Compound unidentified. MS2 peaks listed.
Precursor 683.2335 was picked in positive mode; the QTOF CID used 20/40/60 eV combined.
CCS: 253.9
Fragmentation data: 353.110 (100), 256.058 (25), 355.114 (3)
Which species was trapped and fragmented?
[2M+Na]+
Formula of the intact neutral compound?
C17H18N2O5
What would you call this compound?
1-[2-(4-methoxyphenyl)-5-methyl-1,3-oxazole-4-carbonyl]pyrrolidine-2-carboxylic acid
Please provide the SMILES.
C1CC(C(=O)O)N(C(=O)c2nc(-c3ccc(OC)cc3)oc2C)C1
